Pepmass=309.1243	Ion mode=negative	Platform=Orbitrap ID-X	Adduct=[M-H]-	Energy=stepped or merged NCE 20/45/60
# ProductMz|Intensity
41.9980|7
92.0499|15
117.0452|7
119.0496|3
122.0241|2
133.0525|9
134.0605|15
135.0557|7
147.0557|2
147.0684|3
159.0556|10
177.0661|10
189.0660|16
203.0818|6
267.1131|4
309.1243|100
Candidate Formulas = C18H18N2O3 (-0.5 ppm), C11H18N8OS (-2.7 ppm), C13H21F3N2OS (-3.5 ppm), C12H24Cl2N4O (-3.7 ppm); 20 CHNOPSFCl formulas within 5 ppm
Formula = C18H18N2O3
Fragments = 189.0660 C10H9N2O2-; 177.0661 C9H9N2O2-; 159.0556 C9H7N2O-; 134.0605 C8H8NO-; 92.0499 C6H6N-
Diagnostic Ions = 41.9980 = cyanate
Smiles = CC(=O)Nc1ccc(C(=O)NCC2COc3ccccc32)cc1
Name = N-[(2,3-dihydro-1-benzofuran-3-yl)methyl]-4-acetamidobenzamide
